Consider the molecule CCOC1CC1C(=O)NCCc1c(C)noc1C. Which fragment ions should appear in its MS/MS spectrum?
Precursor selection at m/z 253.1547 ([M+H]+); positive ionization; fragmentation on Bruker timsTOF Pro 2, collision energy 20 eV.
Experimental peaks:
strong (>30%): 85.029 [C4H5O2+] 124.076 [C7H10NO+] 207.114 [C11H15N2O2+]
medium (5-30%): 82.066 [C5H8N+] 84.045 [C4H6NO+] 141.103 [C7H13N2O+] 164.095 [C9H12N2O+] 165.103 [C9H13N2O+] 253.153
weak (<5%): 113.060 [C6H9O2+] 166.087 [C9H12NO2+] 179.119 [C10H15N2O+]
